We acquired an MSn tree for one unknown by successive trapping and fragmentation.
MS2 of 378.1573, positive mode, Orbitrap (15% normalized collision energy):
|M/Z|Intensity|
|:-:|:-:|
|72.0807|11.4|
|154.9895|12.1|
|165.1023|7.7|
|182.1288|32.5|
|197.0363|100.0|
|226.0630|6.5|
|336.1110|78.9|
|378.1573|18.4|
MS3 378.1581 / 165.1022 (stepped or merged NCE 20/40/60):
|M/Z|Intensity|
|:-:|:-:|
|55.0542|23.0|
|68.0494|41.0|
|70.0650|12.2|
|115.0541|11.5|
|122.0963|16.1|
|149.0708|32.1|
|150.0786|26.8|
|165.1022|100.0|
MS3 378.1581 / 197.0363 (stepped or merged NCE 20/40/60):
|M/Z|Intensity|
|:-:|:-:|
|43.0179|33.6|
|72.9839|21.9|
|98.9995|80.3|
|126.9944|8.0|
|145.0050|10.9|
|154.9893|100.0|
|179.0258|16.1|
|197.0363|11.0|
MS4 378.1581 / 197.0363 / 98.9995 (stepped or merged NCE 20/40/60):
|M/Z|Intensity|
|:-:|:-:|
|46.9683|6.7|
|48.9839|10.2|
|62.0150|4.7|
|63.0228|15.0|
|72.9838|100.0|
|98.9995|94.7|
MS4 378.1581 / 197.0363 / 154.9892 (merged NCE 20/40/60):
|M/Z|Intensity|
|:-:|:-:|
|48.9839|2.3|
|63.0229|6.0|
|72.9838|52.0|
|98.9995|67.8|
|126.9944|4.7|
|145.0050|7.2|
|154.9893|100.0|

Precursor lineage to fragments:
C19H25ClN3O3+, minus C10H12ClNO2 gives C9H13N2O+
C19H25ClN3O3+, minus C9H15N3O gives C10H10ClO2+, minus C5H6O2 gives C5H4Cl+
C19H25ClN3O3+, minus C9H15N3O gives C10H10ClO2+, minus C3H6 gives C7H4ClO2+
{"adduct": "[M+H]+", "formula": "C19H24ClN3O3", "smiles": "CC(C)Oc1ccc(Cl)cc1C(=O)NC(c1nc(C2CC2)no1)C(C)C"}
